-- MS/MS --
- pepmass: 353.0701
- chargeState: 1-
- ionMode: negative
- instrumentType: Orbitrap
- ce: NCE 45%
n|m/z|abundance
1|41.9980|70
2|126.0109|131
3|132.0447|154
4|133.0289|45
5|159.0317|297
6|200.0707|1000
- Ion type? [M-H]-
- Formula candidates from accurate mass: C11H17Cl2FN6O2 (-0.1 ppm), C19H15ClN2O3 (+0.7 ppm), C13H19FO8S (-3.1 ppm); 62 CHNOPSFCl formulas within 5 ppm
- So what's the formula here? C19H15ClN2O3
- Assign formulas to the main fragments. 41.9980 CNO-
- Neutral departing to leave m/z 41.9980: C18H14ClNO2
- Indicative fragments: 41.9980 = cyanate
- In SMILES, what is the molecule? O=C(Nc1cccc(Cl)c1)c1oc2ccccc2c1NC(=O)C1CC1
